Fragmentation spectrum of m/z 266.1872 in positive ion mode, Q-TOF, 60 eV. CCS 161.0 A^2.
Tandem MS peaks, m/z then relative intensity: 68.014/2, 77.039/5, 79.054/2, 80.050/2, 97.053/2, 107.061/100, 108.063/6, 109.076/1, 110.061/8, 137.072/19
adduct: [M+H]+
neutral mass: 265.1790
precursor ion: C14H24N3O2+
fragments: 137.072 C7H9N2O+; 110.061 C6H8NO+; 107.061 C6H7N2+
formula: C14H23N3O2
rdbe: 5
groups: tertiary amine, pyrazole
smiles: O1CCCC1CCN(C)Cc1n[nH]c2c1COCC2
name: methyl[2-(oxolan-2-yl)ethyl]({1H,4H,6H,7H-pyrano[4,3-c]pyrazol-3-yl}methyl)amine
